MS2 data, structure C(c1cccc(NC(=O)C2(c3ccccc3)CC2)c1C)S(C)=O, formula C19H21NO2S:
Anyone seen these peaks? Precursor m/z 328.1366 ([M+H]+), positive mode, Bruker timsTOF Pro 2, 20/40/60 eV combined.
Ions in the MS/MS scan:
Product m/z | 91.055 | 115.055 | 117.071 | 145.067 | 236.144 | 264.140
norm. int. | 8 | 21 | 61 | 3 | 3 | 100
assignment | C7H7+ | C9H7+ | C9H9+ | - | C17H18N+ | C18H18NO+
Ion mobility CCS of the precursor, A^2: 176.1
